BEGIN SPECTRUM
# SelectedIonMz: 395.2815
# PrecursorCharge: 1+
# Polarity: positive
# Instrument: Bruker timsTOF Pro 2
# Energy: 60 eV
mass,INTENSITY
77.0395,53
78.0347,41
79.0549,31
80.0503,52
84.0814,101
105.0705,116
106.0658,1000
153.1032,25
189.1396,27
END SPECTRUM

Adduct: [M+H]+
Candidate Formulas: C16H36ClFN8 (+1.7 ppm), C24H34N4O (+2.4 ppm), C13H34N10O4 (-5.6 ppm); 29 CHNOPSFCl formulas within 10 ppm
Formula: C24H34N4O
Smiles: Cc1cccc(C(C)(C)CNC(=O)NC2CCN(C(C)c3ccncc3)CC2)c1
